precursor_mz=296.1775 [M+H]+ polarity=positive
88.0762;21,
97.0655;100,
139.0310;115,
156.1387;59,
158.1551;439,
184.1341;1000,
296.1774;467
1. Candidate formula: C15H22FN3O2
2. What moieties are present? urea, pyridine, aryl fluoride
3. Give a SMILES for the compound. CCCN(CC1CCCCO1)C(=O)Nc1ccncc1F
4. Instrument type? Bruker timsTOF Pro 2
5. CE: 20 eV
6. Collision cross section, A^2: 170.9
